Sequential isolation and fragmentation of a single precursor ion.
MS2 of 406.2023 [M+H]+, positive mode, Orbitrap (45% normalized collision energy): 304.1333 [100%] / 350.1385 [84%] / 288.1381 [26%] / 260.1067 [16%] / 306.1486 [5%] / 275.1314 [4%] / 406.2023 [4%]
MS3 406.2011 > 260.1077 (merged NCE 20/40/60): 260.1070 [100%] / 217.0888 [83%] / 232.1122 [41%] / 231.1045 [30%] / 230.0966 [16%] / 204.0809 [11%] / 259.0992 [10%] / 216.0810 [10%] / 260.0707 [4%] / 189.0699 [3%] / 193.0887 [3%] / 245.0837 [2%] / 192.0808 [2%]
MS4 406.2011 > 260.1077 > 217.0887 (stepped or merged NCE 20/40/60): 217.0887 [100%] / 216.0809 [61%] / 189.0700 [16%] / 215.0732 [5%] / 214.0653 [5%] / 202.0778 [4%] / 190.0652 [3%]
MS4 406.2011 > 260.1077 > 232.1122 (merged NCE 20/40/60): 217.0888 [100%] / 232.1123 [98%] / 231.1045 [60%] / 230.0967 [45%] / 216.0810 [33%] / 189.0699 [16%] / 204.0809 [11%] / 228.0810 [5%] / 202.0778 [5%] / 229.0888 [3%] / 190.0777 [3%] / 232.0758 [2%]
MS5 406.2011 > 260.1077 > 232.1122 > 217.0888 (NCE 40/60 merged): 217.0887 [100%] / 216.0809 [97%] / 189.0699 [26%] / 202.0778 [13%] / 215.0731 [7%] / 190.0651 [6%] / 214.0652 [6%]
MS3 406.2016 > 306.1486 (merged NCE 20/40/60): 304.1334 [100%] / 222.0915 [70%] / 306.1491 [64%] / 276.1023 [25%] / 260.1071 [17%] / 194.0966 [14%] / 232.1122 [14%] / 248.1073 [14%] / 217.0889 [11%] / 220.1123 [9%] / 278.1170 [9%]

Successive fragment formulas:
C25H28NO4+ -(C7H14O3)-> C18H14NO+ -(C2H3O)-> C16H11N+
C25H28NO4+ -(C7H14O3)-> C18H14NO+ -(CO)-> C17H14N+ -(CH3)-> C16H11N+
C25H28NO4+ -(C5H8O2)-> C20H20NO2+
Formula: C25H27NO4
Smiles: Cc1nc2ccccc2c(-c2ccc3c(c2)CCCO3)c1C(OC(C)(C)C)C(=O)O
